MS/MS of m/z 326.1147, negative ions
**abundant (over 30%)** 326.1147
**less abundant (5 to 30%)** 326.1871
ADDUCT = [M-H]-
FORMULA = C17H17N3O4
INSTRUMENT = Orbitrap ID-X
COLLISION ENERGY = NCE 20
